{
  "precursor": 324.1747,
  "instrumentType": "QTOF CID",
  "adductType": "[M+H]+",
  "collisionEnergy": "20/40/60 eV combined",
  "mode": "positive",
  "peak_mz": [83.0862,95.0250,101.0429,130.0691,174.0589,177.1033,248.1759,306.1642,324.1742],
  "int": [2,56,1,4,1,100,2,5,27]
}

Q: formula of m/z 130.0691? C6H12NS+
Formula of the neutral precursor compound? C16H25N3O2S
Unsaturation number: 6
Give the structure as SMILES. CC1CN(C(=O)c2cnn(CC3CCCC3)c2)CCS(=O)C1
Compound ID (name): 4-[1-(cyclopentylmethyl)-1H-pyrazole-4-carbonyl]-6-methyl-1lambda4,4-thiazepan-1-one
